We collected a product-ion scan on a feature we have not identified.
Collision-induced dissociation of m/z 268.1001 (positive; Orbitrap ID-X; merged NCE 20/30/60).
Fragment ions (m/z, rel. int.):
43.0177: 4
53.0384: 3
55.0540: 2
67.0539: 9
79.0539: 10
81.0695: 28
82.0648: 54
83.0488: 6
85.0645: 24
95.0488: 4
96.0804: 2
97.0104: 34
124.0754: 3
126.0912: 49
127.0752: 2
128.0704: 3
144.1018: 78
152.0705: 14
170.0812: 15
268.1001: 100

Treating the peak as [M+H]+ leaves a neutral of 268.1001 - 1.0073 = 267.0928 Da.
Candidates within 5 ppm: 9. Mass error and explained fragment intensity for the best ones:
C13H17NO3S -0.3 ppm, 100%
C8H18ClN5OS +2.9 ppm, 67%
C7H18N5O2PS +3.5 ppm, 96%
C10H15F2NO5 +3.7 ppm, 86%
C10H18FNO4S -4.6 ppm, 96%
With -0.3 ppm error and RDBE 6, C13H17NO3S fits the fragments better than the alternatives.
Working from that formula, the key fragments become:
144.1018 C7H14NO2+, loss of C6H4OS
126.0912 C7H12NO+, loss of C6H6O2S
97.0104 C5H5S+, loss of C8H13NO3
82.0648 C5H8N+, loss of C8H10O3S
81.0695 C6H9+, loss of C7H9NO3S
Structure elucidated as C1(CC(=O)O)CCN(C(=O)Cc2cccs2)CC1; its formula is C13H17NO3S.
